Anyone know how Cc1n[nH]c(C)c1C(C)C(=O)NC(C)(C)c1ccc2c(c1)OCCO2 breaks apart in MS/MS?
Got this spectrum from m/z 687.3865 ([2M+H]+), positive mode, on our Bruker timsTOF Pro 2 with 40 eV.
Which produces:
mass  RelativeIntensity
168.1131  7
177.0918  25
344.1974  100
